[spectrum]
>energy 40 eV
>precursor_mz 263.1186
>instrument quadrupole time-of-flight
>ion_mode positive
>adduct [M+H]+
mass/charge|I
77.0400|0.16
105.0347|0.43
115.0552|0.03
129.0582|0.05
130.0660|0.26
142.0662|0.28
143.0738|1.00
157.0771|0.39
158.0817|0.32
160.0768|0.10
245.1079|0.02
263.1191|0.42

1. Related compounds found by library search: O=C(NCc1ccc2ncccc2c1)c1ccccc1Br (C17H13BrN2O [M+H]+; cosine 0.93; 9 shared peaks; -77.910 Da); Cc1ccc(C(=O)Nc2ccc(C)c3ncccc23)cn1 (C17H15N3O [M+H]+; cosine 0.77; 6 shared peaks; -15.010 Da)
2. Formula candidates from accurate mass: C17H14N2O (+2.7 ppm), C15H19O2P (-3.6 ppm), C7H12F2N8O (+4.2 ppm), C6H16F2N4O5 (+9.3 ppm); 18 CHNOPSFCl formulas within 10 ppm
3. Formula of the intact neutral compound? C17H14N2O
4. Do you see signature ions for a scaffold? 105.0347 = benzoyl; 77.0400 = phenyl
5. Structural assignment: c12cccnc1ccc(CNC(=O)c1ccccc1)c2
